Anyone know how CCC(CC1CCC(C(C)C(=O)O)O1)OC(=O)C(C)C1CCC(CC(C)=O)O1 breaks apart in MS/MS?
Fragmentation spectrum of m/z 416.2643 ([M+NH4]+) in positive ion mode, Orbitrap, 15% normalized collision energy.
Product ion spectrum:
[123.080 28] C8H11O+,[127.075 52] C7H11O2+,
[143.070 60] C7H11O3+,[165.091 83] C10H13O2+,
[181.123 124] C11H17O2+,[183.102 306] C10H15O3+,
[199.133 428] C11H19O3+,[201.112 999] C10H17O4+,
[381.228 194] C21H33O6+,[399.238 221] C21H35O7+
